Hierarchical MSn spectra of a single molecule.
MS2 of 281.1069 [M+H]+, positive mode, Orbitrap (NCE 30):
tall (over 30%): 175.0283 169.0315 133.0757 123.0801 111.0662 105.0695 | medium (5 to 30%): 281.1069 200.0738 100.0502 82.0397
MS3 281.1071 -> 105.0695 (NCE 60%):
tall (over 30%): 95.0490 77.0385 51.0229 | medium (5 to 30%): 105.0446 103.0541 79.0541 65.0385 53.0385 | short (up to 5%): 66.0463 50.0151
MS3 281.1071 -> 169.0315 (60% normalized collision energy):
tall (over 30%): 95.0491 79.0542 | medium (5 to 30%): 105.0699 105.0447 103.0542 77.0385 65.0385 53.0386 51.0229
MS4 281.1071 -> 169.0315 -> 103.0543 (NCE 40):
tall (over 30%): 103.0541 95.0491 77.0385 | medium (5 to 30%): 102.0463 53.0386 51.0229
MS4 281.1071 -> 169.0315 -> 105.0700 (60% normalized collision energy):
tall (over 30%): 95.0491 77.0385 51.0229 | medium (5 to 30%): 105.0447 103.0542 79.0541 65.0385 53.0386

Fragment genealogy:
C12H17N4O2S+ -(C4H8N4O2S)-> C8H9+
C12H17N4O2S+ -(C4H8N4)-> C8H9O2S+ -(H2O2S)-> C8H7+
C12H17N4O2S+ -(C4H8N4)-> C8H9O2S+ -(O2S)-> C8H9+
Which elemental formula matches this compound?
C12H16N4O2S
Deduced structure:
Cc1ccc(S(=O)(=O)N(C)Cc2ncn[nH]2)c(C)c1
